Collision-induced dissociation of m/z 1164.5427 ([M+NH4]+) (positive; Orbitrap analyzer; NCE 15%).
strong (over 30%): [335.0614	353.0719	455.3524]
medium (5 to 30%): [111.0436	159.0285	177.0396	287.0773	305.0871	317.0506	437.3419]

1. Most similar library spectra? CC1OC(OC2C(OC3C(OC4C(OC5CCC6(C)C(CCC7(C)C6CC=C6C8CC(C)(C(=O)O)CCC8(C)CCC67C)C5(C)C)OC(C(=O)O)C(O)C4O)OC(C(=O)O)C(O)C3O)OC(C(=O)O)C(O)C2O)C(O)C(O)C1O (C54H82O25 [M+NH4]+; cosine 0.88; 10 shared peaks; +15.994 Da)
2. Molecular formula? C54H82O26
3. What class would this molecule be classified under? Lipids and lipid-like molecules > Prenol lipids > Terpene glycosides
4. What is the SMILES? CC1OC(OC2C(OC3C(OC4C(OC5CCC6(C)C(CCC7(C)C6CC=C6C8CC(C)(C(=O)O)CCC8(C)CCC67C)C5(C)CO)OC(C(=O)O)C(O)C4O)OC(C(=O)O)C(O)C3O)OC(C(=O)O)C(O)C2O)C(O)C(O)C1O
